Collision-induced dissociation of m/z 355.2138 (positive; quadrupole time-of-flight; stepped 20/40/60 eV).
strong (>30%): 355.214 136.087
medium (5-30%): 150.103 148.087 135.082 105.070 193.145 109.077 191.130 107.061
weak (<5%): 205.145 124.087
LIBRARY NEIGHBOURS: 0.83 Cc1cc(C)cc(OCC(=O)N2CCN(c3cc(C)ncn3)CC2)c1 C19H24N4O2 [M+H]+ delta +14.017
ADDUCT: [M+H]+
FORMULA: C20H26N4O2
FRAGMENTS: 193.145 C10H17N4+; 191.130 C10H15N4+; 150.103 C8H12N3+; 148.087 C8H10N3+; 136.087 C7H10N3+; 135.082 C9H11O+; 109.077 C6H9N2+; 105.070 C8H9+
GROUPS: amide, benzene ring, piperazine
SMILES: Cc1cc(C)cc(OCC(=O)N2CCN(c3nc(C)cnc3C)CC2)c1
